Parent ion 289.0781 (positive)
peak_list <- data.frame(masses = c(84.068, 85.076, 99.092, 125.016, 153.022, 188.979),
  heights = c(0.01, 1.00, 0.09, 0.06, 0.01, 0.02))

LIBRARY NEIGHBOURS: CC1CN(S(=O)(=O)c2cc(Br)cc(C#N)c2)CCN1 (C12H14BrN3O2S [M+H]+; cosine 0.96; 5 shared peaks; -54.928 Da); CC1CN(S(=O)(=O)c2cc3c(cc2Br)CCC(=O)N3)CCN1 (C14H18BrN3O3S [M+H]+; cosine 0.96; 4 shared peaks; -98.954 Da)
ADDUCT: [M+H]+
NEUTRAL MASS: 288.0699
FORMULA: C12H17ClN2O2S
FRAGMENTS: 125.016 C7H6Cl+, 99.092 C5H11N2+, 85.076 C4H9N2+
SMILES: Cc1ccc(S(=O)(=O)N2CCNC(C)C2)c(Cl)c1
INSTRUMENT: Bruker timsTOF Pro 2
COLLISION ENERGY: 40 eV
CCS: 162.6
